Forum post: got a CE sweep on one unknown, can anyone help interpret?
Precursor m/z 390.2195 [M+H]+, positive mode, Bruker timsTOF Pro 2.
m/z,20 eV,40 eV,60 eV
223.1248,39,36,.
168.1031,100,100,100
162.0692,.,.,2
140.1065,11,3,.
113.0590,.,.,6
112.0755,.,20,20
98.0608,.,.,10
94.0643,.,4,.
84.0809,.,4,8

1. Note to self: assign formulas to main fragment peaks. 223.1248 C12H16FN2O+, 140.1065 C8H14NO+, 112.0755 C6H10NO+
2. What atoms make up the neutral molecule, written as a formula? C21H28FN3O3
3. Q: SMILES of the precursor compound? CCC(=O)N1CCCCC1C(=O)N1CCC(C(=O)Nc2ccc(F)cc2)CC1
